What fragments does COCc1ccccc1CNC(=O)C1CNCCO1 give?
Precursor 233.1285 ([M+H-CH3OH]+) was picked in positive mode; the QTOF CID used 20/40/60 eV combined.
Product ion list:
[[233.1290,100] [C13H17N2O2+] [120.0814,77] [C8H10N+] [86.0609,71] [C4H8NO+] [118.0660,39] [C8H8N+] [105.0700,21] [C8H9+] [93.0708,20] [C7H9+] [204.1034,18] [C12H14NO2+] [91.0552,16] [C7H7+] [132.0813,15] [C9H10N+] [77.0393,15] [C6H5+] [103.0545,9] [C8H7+] [88.0753,4] [C4H10NO+]]
